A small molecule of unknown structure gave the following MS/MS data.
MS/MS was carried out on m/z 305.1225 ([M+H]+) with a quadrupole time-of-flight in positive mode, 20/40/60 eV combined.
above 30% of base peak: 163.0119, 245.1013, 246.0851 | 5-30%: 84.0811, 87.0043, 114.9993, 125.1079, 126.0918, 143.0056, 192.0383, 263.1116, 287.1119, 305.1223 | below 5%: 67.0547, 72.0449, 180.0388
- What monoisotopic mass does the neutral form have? 304.1147
- Composition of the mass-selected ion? C12H16F3N4O2+
- Give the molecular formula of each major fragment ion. 263.1116 C10H14F3N4O+; 246.0851 C10H11F3N3O+; 245.1013 C10H12F3N4+; 192.0383 C6H5F3N3O+; 163.0119 C5H2F3N2O+; 143.0056 C5HF2N2O+; 126.0918 C7H12NO+; 84.0811 C5H10N+
- m/z 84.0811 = C5H10N+
- Which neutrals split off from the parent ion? C2H2O (ketene) to 263.1116
- Which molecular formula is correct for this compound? C12H15F3N4O2
- double_bond_equivalents: 6
- Functional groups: amide; pyrrolidine; pyrazole; trifluoromethyl
- Which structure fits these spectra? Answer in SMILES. CC(=O)NCC1CCCN1C(=O)c1cc(C(F)(F)F)n[nH]1
